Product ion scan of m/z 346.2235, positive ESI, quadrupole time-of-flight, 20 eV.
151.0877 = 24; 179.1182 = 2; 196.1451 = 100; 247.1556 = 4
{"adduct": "[M+H]+", "formula": "C18H27N5O2", "fragments": "247.1556 C13H19N4O+; 196.1451 C10H18N3O+; 151.0877 C8H11N2O+", "rdbe": "8", "groups": "amide, secondary amine, pyrazole", "smiles": "CCn1cc(C2OCCCC2NCc2ccc(C(=O)N(C)C)[nH]2)cn1", "name": "5-({[(2R,3S)-2-(1-ethyl-1H-pyrazol-4-yl)oxan-3-yl]amino}methyl)-N,N-dimethyl-1H-pyrrole-2-carboxamide"}
